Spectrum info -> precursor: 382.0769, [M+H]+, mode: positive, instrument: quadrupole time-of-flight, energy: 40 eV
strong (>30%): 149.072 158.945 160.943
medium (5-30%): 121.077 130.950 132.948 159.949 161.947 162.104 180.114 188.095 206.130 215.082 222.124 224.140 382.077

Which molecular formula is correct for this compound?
C16H20BrN3O3
Can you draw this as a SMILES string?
CC1Cc2c(nn(C)c2C(=O)N(C)Cc2ccc(Br)o2)C(C)O1
What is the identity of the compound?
rac-(5R,7S)-N-[(5-bromofuran-2-yl)methyl]-N,2,5,7-tetramethyl-2H,4H,5H,7H-pyrano[3,4-c]pyrazole-3-carboxamide
